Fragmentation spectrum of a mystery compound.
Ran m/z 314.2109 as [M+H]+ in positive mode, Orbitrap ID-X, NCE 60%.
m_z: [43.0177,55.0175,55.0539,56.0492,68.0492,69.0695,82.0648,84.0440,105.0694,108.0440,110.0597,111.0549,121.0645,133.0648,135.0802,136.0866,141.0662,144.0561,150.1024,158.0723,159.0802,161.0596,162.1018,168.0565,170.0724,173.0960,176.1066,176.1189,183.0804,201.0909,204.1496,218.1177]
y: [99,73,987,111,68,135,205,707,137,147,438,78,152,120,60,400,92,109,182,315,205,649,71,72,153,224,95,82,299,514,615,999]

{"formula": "C20H27NO2", "smiles": "COc1ccc(C2CC(=O)C=C(NC3CCCCCC3)C2)cc1"}
